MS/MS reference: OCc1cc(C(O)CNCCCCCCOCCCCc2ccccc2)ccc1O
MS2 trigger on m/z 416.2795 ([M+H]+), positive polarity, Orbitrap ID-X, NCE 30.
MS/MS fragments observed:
>30%:
91.0540 [C7H7+],232.1695 [C15H22NO+],380.2583 [C25H34NO2+]
5-30%:
98.0962 [C6H12N+],131.0854 [C10H11+],133.1011 [C10H13+],135.0803 [C9H11O+],148.0755 [C9H10NO+],230.1538 [C15H20NO+],248.1643 [C15H22NO2+],398.2688 [C25H36NO3+]
<5%:
121.0647 [C8H9O+],133.0647 [C9H9O+],145.1011 [C11H13+],150.0912 [C9H12NO+],162.0912 [C10H12NO+]
